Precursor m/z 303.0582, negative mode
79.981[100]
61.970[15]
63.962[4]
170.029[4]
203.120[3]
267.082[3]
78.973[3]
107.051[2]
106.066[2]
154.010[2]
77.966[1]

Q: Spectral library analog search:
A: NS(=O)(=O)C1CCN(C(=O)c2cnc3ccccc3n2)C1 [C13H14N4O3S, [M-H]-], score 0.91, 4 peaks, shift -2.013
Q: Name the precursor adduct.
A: [M+Cl]-
Q: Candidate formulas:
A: C12H13F5O (+0.5 ppm), C9H17FN2O4S (-1.9 ppm), C12H16N2O3S (+2.4 ppm), C10H21O4PS (-3.8 ppm), C15H12F4 (+4.8 ppm); 16 CHNOPSFCl formulas within 5 ppm
Q: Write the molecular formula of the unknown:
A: C12H16N2O3S
Q: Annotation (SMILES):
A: Cc1ccc(S(N)(=O)=O)c(C(=O)NCC2CC2)c1
Q: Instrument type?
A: Orbitrap ID-X
Q: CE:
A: 60% (normalized)
